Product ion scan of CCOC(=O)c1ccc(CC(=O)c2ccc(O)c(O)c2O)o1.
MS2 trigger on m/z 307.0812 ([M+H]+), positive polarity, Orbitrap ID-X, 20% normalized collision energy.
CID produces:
```text
109.0283 ... 53 [C6H5O2+]
153.0183 ... 100 [C7H5O4+]
181.0499 ... 5 [C9H9O4+]
261.0412 ... 5 [C13H9O6+]
279.0515 ... 25 [C13H11O7+]
```
